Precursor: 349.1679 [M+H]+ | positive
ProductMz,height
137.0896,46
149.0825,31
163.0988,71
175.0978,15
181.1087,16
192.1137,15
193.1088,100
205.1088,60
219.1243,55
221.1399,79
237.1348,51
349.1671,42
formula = C17H21FN4O3
smiles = OC(CNc1cc(N2CCOCC2)ncn1)COc1ccc(F)cc1
instrument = Bruker timsTOF Pro 2
collision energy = 40 eV
ccs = 189.0
